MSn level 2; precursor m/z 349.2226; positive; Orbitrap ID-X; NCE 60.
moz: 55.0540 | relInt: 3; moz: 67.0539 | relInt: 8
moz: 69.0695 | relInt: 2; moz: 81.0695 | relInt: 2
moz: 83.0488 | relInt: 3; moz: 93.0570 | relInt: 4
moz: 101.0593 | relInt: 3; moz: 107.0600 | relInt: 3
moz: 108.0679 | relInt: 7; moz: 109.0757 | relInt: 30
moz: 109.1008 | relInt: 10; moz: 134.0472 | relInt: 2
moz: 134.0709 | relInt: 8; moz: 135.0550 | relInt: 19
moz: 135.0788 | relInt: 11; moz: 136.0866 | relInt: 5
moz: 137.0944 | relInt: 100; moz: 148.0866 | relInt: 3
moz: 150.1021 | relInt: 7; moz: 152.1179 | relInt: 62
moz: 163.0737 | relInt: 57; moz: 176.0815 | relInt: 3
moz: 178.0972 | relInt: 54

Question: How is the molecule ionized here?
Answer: [M+H]+
Question: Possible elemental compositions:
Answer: C13H29ClN8O (+0.1 ppm), C11H25FN10O2 (+2.1 ppm), C18H28N4O3 (-2.3 ppm), C11H28N10OS (-4.3 ppm); 11 CHNOPSFCl formulas within 5 ppm
Question: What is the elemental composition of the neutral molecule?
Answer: C18H28N4O3
Question: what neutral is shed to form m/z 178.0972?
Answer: C9H17NO2
Question: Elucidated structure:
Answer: Cc1ccc(NC(=O)NC(C)C2CC(C(=O)O)C2(C)C)c(N(C)C)n1
